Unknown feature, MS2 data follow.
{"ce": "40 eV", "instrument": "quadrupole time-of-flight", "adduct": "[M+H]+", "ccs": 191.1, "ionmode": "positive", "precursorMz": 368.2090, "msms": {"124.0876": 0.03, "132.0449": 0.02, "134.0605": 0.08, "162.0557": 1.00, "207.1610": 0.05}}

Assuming [M+H]+, what neutral mass results? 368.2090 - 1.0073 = 367.2017 Da.
Elemental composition C20H25N5O2 (+2.4 ppm, RDBE 11), picked from 35 formulas within 10 ppm.
Product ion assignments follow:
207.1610 C11H19N4+, loss of C9H7NO2
162.0557 C9H8NO2+, loss of C11H18N4
134.0605 C8H8NO+, loss of C12H18N4O
124.0876 C6H10N3+, loss of C14H16N2O2
All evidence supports C20H25N5O2 with the connectivity O=C1COc2ccc(CN3CCC(c4nnc5n4CCCC5)CC3)cc2N1.
